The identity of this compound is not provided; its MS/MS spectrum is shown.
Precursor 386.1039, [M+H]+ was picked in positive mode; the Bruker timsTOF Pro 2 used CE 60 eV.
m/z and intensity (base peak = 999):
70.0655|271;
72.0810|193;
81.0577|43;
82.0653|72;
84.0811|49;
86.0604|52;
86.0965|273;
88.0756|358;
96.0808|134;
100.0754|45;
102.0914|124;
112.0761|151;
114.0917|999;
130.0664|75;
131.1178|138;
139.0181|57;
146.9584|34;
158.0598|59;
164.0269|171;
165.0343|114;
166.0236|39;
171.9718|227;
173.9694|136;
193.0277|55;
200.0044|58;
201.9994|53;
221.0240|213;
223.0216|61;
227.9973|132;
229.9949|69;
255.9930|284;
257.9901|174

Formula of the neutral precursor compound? C17H21Cl2N3O3. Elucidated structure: CN1CCOC(CNC(=O)C2CCN(c3ccc(Cl)c(Cl)c3)C2=O)C1.
